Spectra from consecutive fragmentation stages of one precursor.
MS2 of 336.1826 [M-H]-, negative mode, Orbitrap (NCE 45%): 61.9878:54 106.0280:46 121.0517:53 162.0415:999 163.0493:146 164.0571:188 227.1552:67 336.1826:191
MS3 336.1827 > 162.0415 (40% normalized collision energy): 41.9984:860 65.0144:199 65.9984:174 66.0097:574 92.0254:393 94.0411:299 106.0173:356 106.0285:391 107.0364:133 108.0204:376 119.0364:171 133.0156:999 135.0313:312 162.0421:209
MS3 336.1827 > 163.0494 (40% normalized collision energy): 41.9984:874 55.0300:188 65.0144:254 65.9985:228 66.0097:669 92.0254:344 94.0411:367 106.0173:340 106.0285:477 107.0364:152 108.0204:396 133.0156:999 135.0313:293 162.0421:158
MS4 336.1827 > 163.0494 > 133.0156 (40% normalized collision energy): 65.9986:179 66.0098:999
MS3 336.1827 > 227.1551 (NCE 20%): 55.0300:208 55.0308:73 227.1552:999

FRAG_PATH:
C19H22N5O- -(C13H18)-> C6H4N5O-
C19H22N5O- -(C13H17)-> C6H5N5O- -(CH4N)-> C5HN4O-
1. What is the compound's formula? C19H23N5O
2. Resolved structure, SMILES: Cc1ccc(C2(CNc3nc4[nH]ncc4c(=O)[nH]3)CCCC2)c(C)c1
